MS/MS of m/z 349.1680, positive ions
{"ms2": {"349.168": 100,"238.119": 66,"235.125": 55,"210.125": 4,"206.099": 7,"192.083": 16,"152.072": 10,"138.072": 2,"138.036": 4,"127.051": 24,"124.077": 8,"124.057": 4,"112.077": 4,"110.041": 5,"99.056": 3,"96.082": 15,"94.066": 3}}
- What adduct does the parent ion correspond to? [M+H]+
- Formula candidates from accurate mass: C10H21FN10OS (+0.8 ppm), C17H21FN4O3 (+2.7 ppm), C13H27ClF2N2O4 (-5.8 ppm), C20H20N4O2 (+6.0 ppm), C17H24ClF3N2 (+7.8 ppm); 58 CHNOPSFCl formulas within 10 ppm
- What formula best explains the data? C17H21FN4O3
- Structure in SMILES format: c1cc(NC(=O)C2CCN(CC(=O)N3CCNC3=O)CC2)ccc1F
- Which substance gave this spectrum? N-(4-fluorophenyl)-1-[2-oxo-2-(2-oxoimidazolidin-1-yl)ethyl]piperidine-4-carboxamide
- Instrument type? Bruker timsTOF Pro 2
- Collision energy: 20/40/60 eV combined
- CCS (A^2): 187.9
